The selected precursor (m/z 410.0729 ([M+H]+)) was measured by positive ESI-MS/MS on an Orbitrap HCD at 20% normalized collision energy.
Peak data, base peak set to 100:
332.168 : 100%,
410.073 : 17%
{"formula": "C14H15F3N3O6P", "name": "Fanapanel", "smiles": "n1(CP(=O)(O)O)c(=O)c(=O)[nH]c2cc(C(F)(F)F)c(N3CCOCC3)cc21"}
